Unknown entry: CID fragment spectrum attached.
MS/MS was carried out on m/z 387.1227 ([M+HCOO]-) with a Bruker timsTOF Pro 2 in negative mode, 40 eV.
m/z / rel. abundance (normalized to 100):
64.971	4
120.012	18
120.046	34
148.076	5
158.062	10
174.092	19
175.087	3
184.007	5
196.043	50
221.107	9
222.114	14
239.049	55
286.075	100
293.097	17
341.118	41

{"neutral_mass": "342.1249", "fragments": "286.075 C12H16NO5S-; 239.049 C10H11N2O3S-; 196.043 C9H10NO2S-", "formula": "C15H22N2O5S", "rdbe": "6", "smiles": "C=CCNS(=O)(=O)c1cccc(C(=O)NCC(C)(CO)CO)c1"}
